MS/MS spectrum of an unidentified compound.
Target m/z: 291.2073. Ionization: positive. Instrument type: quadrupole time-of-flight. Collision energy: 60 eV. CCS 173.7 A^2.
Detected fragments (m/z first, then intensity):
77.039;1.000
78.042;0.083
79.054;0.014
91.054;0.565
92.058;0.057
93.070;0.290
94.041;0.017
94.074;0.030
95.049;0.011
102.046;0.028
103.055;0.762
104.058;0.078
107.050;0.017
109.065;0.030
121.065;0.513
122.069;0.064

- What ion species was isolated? [M+H]+
- Which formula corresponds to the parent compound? C17H26N2O2
- Any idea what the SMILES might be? CCCOc1cccc(CCNC(=O)NC2CC(C)C2)c1
